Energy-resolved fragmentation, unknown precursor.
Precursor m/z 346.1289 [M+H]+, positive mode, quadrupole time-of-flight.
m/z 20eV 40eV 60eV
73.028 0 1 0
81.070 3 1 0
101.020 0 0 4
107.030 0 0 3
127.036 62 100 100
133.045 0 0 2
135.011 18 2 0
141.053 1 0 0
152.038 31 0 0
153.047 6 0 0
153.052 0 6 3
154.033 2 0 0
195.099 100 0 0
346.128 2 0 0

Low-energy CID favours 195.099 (C12H13F2+), whereas high-energy CID favours 127.036 (C7H5F2+).
fragments	195.099 C12H13F2+; 152.038 C4H10NO3S+; 135.011 C4H7O3S+; 127.036 C7H5F2+
formula	C16H21F2NO3S
smiles	CS(=O)(=O)CCC(=O)NC(c1ccc(F)cc1F)C1CCCC1
